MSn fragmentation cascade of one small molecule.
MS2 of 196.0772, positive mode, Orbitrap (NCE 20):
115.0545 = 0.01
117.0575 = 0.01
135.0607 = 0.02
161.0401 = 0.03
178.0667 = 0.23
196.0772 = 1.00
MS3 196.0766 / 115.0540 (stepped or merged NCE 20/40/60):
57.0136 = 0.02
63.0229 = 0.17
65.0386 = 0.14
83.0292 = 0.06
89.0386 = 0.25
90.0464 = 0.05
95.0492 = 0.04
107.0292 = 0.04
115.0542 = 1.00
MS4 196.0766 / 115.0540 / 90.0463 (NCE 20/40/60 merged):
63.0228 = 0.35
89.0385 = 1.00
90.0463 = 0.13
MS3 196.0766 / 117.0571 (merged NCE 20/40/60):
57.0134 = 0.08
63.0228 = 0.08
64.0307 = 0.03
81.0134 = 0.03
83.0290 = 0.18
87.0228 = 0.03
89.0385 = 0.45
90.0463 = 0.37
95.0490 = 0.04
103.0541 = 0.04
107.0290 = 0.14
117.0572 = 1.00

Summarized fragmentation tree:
C10H11FNO2+, minus CH4FNO2 gives C9H7+, minus C2H gives C7H6+
C10H11FNO2+, minus C2H4FO2 gives C8H7N+
1. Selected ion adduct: [M+H]+
2. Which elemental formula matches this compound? C10H10FNO2
3. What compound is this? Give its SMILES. O=C(O)c1cc(F)cc2c1CNCC2
